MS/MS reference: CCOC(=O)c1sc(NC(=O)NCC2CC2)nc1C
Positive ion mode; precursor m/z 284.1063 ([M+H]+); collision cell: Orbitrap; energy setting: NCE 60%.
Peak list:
"idx","mz","intensity"
"1","44.9792","0.03"
"2","55.0540","0.04"
"3","73.0103","0.19"
"4","88.0213","0.11"
"5","115.0322","0.34"
"6","141.0116","0.04"
"7","159.0222","1.00"
"8","185.0017","0.04"
